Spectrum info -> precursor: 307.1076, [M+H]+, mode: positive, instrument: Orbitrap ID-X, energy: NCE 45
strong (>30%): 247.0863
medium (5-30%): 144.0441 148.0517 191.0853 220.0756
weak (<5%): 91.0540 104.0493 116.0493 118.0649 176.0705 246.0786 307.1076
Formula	C18H14N2O3
Smiles	COC(=O)Cn1nc(-c2ccccc2)c2oc3ccccc3c21
